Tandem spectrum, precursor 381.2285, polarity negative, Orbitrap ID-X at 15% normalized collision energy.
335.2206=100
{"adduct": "[M+HCOO]-", "candidate_formulas": "C20H32O4 (+0.7 ppm), C11H26F2N10 (-2.1 ppm), C21H28N4 (-3.3 ppm), C21H33FS (+4.7 ppm); 9 CHNOPSFCl formulas within 5 ppm", "formula": "C20H32O4", "groups": "carboxylic acid", "name": "Dihydroagathic acid", "smiles": "CC1(C(=O)O)CCCC2(C)C(CCC(C)CC(=O)O)C(=C)CCC12", "reported_from": "Pinus sylvestris, Pinus merkusii and others"}
